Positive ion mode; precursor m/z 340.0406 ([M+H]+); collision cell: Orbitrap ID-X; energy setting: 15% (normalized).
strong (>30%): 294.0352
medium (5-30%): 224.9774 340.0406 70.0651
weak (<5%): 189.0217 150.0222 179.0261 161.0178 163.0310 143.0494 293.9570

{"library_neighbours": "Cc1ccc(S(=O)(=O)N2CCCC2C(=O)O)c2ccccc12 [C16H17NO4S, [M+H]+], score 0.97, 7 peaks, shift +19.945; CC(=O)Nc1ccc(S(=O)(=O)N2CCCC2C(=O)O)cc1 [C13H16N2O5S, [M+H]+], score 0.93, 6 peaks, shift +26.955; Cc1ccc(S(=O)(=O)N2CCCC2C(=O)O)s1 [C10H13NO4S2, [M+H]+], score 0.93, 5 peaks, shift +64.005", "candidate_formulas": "C15H14ClNO4S (+0.3 ppm), C7H16Cl2FN5O3S (-0.5 ppm), C10H15Cl2N5O2S (+2.9 ppm); 52 CHNOPSFCl formulas within 5 ppm", "formula": "C15H14ClNO4S", "fragments": "294.0352 C14H13ClNO2S+; 224.9774 C10H6ClO2S+; 70.0651 C4H8N+", "neutral_losses": "CH2O2 (formic acid (or H2O + CO)) to 294.0352", "diagnostic_ions": "70.0651 = pyrrolinium (proline/pyrrolidine immonium)", "rdbe": "9", "groups": "carboxylic acid, sulfonamide, benzene ring, pyrrolidine, aryl chloride", "smiles": "O=C(O)C1CCCN1S(=O)(=O)c1cccc2cccc(Cl)c12", "name": "1-[(8-chloro-1-naphthyl)sulfonyl]proline"}
